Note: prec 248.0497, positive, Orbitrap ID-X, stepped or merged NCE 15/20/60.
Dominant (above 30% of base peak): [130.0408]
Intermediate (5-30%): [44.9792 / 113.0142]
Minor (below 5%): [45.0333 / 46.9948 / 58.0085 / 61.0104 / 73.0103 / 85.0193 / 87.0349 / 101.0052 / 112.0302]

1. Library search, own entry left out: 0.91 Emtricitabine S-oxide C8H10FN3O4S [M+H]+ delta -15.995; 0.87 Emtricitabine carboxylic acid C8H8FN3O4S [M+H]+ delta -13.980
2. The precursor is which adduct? [M+H]+
3. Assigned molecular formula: C8H10FN3O3S
4. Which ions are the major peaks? 130.0408 C4H5FN3O+; 113.0142 C4H2FN2O+; 101.0052 C4H5OS+; 87.0349 C3H4FN2+; 73.0103 C3H5S+; 44.9792 CHS+
5. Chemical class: 3-thia pyrimidine nucleosides
6. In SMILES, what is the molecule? Nc1nc(=O)n(C2CSC(CO)O2)cc1F
7. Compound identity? Emtricitabine
